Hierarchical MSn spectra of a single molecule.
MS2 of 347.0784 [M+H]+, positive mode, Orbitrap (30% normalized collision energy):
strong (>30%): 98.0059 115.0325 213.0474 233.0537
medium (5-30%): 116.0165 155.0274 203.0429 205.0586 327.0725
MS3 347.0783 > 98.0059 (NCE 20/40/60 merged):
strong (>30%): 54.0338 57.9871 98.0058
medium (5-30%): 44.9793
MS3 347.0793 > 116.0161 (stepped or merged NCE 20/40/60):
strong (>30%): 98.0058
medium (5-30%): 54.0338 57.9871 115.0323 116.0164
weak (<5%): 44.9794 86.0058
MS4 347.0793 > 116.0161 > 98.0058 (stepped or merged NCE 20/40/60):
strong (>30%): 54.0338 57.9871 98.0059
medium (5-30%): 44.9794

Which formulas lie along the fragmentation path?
C13H14F3N4O2S+ -(C9H10F3N3O2)-> C4H4NS+
Assigned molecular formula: C13H13F3N4O2S. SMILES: O=C(Cn1nc(C(F)(F)F)c2c1CCOC2)NCc1nccs1. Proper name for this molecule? N-[(1,3-thiazol-2-yl)methyl]-2-[3-(trifluoromethyl)-1H,4H,6H,7H-pyrano[4,3-c]pyrazol-1-yl]acetamide.
